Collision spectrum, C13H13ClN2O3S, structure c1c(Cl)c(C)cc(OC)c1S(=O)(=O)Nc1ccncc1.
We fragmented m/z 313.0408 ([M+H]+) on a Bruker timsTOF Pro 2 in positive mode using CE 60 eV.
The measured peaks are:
|m/z|intensity|label|
|---|---|---|
|67.0418|1000||
|77.0386|338|C6H5+|
|79.0550|65||
|89.0387|695|C7H5+|
|91.0544|548|C7H7+|
|93.0451|410|C5H5N2+|
|94.0528|978|C5H6N2+|
|99.0001|356||
|107.0500|99|C7H7O+|
|108.0574|202||
|112.0081|358||
|125.0154|867|C7H6Cl+|
|138.9947|116|C7H4ClO+|
|140.0023|142|C7H5ClO+|
|198.0800|104||
|233.0504|126||
CCS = 172.7
